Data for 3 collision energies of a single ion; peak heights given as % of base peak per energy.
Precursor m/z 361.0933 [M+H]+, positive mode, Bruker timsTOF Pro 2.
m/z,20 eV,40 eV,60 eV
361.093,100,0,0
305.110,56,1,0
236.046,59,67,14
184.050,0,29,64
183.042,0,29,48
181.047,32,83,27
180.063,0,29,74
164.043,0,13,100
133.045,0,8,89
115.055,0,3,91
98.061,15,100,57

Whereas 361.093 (C16H17ClF3N2O2+) is the most intense fragment under gentle conditions, 164.043 (C10H6F2+) prevails under harsh ones.
What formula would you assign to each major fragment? 305.110 C16H15F2N2O2+; 236.046 C10H10ClF3N+; 184.050 C10H7F3+; 183.042 C10H6F3+; 164.043 C10H6F2+; 115.055 C9H7+; 98.061 C5H8NO+
What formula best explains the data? C16H16ClF3N2O2
Putative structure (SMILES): C(=O)(NC1(c2cc(C(F)(F)F)ccc2Cl)CC1)C1CC(=O)N(C)C1
Which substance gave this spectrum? N-{1-[2-chloro-5-(trifluoromethyl)phenyl]cyclopropyl}-1-methyl-5-oxopyrrolidine-3-carboxamide
